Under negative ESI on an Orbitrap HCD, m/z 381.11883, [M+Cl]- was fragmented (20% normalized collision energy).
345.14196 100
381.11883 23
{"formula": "C19H20F2N2O2", "fragments": "345.14196 C19H19F2N2O2-", "smiles": "CC(C)(CNC(=O)c1cccc(F)c1)CNC(=O)c1cccc(F)c1"}
